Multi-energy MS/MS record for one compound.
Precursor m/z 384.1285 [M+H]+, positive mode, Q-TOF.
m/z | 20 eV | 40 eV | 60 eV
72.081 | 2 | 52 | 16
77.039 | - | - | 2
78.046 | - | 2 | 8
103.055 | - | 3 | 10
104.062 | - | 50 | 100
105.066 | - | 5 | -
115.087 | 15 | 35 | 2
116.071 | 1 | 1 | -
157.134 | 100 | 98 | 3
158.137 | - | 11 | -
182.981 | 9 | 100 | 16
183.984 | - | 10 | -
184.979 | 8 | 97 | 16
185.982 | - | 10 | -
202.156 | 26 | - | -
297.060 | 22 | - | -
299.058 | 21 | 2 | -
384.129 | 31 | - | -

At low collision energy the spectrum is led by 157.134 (C8H17N2O+); at high energy, 104.062 (C8H8+) takes over.
Neutral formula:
C17H26BrN3O2
Resolved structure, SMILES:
CCN(CC(=O)NC(C)C)CC(=O)NC(C)c1ccc(Br)cc1
